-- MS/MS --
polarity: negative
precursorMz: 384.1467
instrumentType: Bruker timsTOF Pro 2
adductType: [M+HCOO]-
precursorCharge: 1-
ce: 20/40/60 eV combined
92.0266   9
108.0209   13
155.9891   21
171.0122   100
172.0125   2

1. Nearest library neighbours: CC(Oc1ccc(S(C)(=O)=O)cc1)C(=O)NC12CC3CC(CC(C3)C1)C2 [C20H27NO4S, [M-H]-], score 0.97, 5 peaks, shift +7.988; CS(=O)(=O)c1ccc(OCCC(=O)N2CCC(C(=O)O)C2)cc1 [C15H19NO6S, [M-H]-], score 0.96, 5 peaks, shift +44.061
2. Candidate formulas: C17H25NO4S (-5.7 ppm), C10H25N7O2S2 (-7.7 ppm), C14H26FNO5S (-9.1 ppm), C12H20F3N5O3 (-9.8 ppm); 46 CHNOPSFCl formulas within 10 ppm
3. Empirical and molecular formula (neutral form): C17H25NO4S
4. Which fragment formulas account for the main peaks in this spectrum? 171.0122 C7H7O3S-, 108.0209 C6H4O2-, 92.0266 C6H4O-
5. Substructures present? amide; sulfone; benzene ring
6. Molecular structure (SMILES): CS(=O)(=O)c1ccc(OCCCC(=O)NC2CCCCC2)cc1
